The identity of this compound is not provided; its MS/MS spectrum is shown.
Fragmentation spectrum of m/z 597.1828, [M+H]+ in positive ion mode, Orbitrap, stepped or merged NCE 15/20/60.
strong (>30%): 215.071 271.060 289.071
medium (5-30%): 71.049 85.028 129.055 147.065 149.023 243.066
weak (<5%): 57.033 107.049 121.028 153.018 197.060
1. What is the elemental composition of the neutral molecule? C27H32O15
2. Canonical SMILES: CC1OC(OCC2OC(Oc3cc(O)cc4c3C(=O)C(O)(Cc3ccc(O)cc3)O4)C(O)C(O)C2O)C(O)C(O)C1O
